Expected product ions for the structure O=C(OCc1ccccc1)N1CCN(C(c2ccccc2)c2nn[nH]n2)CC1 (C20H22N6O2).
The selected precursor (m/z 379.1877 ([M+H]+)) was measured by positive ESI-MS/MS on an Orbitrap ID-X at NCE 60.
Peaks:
65.0382(2)
77.0382(2)
91.0538(100)
95.0487(11)
103.0538(11)
105.0443(4)
131.0600(12)
175.1228(4)
178.0775(3)
